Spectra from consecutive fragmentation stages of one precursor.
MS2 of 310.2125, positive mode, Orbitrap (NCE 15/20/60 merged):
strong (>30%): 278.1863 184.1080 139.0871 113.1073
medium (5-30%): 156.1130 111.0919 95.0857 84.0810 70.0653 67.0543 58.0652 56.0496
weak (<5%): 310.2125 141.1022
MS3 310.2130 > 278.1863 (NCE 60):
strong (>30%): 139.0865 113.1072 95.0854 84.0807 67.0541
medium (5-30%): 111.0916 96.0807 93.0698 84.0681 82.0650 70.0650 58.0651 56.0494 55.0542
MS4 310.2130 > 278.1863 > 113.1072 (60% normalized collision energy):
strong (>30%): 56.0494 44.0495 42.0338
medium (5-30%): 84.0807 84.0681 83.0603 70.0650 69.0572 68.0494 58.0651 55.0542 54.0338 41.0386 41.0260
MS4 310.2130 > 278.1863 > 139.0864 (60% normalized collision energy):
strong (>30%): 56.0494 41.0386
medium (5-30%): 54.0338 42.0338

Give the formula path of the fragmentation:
C16H28N3O3+ -(CH4O)-> C15H24N3O2+ -(C9H11NO2)-> C6H13N2+
C16H28N3O3+ -(CH4O)-> C15H24N3O2+ -(C8H13NO)-> C7H11N2O+
Adduct	[M+H]+
Formula	C16H27N3O3
Smiles	C1CC1N1CCN(C(=O)NCC2(OC)CCCCC2)CC1=O
